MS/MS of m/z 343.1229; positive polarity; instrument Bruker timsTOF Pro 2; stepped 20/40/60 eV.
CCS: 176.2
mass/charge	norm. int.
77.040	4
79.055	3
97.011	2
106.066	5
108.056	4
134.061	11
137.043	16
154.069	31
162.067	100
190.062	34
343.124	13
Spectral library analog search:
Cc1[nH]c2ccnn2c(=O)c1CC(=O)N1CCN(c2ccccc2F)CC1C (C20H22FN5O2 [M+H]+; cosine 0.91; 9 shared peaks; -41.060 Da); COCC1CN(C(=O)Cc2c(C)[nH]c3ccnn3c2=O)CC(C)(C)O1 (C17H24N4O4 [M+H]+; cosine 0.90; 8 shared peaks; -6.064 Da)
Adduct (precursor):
[M+H]+
Formulas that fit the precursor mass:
C13H21ClF2N2O4 (-0.5 ppm), C17H18N4O2S (+1.7 ppm), C9H22N6O4S2 (+3.6 ppm), C12H16F2N8S (-8.9 ppm); 78 CHNOPSFCl formulas within 10 ppm
Elemental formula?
C17H18N4O2S
Groups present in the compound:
amide, pyrrolidine, thiophene, pyrazole, pyrimidine
SMILES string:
Cc1[nH]c2ccnn2c(=O)c1CC(=O)N1CCCC1c1ccsc1
